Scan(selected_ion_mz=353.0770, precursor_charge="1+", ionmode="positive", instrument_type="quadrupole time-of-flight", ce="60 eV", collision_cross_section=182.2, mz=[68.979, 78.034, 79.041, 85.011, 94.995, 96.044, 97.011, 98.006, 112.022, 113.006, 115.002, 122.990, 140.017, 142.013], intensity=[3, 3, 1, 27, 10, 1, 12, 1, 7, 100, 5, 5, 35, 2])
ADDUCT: [M+H]+
FORMULA: C16H14F2N2O3S
SMILES: NC(=O)c1csc(CN2CC3Oc4c(F)ccc(F)c4OC3C2)c1
